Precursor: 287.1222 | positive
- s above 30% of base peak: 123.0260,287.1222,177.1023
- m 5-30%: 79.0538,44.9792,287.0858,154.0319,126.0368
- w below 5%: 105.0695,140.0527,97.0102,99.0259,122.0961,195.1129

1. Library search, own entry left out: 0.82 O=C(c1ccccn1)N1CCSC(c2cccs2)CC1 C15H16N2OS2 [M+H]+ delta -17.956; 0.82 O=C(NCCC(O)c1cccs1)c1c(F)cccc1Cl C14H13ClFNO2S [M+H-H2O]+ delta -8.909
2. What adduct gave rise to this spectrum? [M+H-H2O]+
3. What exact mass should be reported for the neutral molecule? 304.1245
4. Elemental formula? C16H20N2O2S
5. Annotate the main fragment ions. 177.1023 C10H13N2O+; 123.0260 C7H7S+; 79.0538 C6H7+
6. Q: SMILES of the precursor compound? O=C(NCCc1ccccc1)NCCC(O)c1ccsc1
7. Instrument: Orbitrap ID-X
8. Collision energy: NCE 15/20/60 merged
